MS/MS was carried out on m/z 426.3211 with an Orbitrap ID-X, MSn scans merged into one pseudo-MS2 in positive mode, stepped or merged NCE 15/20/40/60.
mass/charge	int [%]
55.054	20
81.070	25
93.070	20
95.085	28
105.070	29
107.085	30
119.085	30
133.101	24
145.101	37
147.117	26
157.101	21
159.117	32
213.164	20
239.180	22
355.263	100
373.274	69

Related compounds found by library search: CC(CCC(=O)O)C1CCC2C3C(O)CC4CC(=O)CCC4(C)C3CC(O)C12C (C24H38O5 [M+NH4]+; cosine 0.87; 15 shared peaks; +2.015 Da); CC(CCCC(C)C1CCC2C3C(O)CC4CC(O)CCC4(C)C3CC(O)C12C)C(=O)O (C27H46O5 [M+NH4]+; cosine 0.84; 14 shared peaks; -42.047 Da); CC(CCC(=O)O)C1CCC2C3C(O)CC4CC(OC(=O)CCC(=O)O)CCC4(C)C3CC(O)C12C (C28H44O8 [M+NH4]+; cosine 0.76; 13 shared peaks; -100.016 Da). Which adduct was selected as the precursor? [M+NH4]+. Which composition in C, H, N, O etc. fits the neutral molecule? C24H40O5. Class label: Lipids and lipid-like molecules > Steroids and steroid derivatives > Bile acids, alcohols and derivatives. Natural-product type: Terpenoids > Steroids > Cholane steroids. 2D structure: CC(CCC(=O)O)C1CCC2C3C(O)CC4CC(O)CCC4(C)C3CC(O)C12C. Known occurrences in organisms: Homo sapiens, Caenorhabditis elegans.
